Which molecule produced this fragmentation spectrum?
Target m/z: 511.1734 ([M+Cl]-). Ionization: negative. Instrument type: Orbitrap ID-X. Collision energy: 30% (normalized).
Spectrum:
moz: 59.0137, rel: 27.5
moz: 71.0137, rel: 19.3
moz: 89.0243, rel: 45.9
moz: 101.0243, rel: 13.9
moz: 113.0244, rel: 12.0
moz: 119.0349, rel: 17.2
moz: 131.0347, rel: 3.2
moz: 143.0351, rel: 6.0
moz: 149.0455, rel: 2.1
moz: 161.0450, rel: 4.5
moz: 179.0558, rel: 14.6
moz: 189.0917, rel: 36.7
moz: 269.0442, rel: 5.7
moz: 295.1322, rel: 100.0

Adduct [M+Cl]- -> M = 511.1734 - 34.9694 = 476.2040 Da
119 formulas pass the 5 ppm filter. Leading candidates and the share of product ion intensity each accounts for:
C19H33N4O8P +0.8 ppm, 100%
C19H25FN10O4 -0.9 ppm, 100%
C25H32O9 -1.3 ppm, 100%
Fragment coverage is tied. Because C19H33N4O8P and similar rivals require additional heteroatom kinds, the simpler C25H32O9 is chosen (-1.3 ppm; RDBE 10).
Subformula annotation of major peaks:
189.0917 C12H13O2-, loss of C13H19ClO7
179.0558 C6H11O6-, loss of C19H21ClO3
119.0349 C4H7O4-, loss of C21H25ClO5
101.0243 C4H5O3-, loss of C21H27ClO6
89.0243 C3H5O3-, loss of C22H27ClO6
71.0137 C3H3O2-, loss of C22H29ClO7
59.0137 C2H3O2-, loss of C23H29ClO7; acetate or sugar cross-ring ion
Rough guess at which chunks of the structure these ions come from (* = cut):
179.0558 *OC1OC(CO)C(O)C(O)C1O
119.0349 *OC(CO)C(O)C(*)O
101.0243 *C(O)C(O)C(*)CO
71.0137 *C(O)C(*)CO
What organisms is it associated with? Betula platyphylla, Betula pendula, Alnus japonica, Betula papyrifera and others
We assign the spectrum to 1,7-bis(4-hydroxyphenyl)-5-[(2R,3R,4S,5S,6R)-3,4,5-trihydroxy-6-(hydroxymethyl)oxan-2-yl]oxyheptan-3-one, formula C25H32O9, SMILES Oc1ccc(CCC(CC(=O)CCc2ccc(O)cc2)OC2OC(CO)C(O)C(O)C2O)cc1.
